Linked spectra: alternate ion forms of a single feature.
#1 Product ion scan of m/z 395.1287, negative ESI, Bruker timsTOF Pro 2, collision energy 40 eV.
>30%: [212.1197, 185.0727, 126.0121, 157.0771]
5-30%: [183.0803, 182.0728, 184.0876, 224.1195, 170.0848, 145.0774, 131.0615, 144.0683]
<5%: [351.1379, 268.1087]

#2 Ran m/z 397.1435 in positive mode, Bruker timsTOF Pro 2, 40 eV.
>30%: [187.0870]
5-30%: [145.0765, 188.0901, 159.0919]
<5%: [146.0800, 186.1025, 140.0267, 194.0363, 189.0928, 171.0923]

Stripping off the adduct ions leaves 396.1360 from 395.1287 as [M-H]-; 396.1362 from 397.1435 as [M+H]+.
FORMULA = C21H21ClN4O2
FRAGMENTS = from the [M+H]+ precursor, 187.0870 C11H11N2O+, 159.0919 C10H11N2+, 145.0765 C9H9N2+
SMILES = c1(CCC(=O)NC2CCN(c3cccc(Cl)c3)C2=O)nc2c(C)cccc2[nH]1
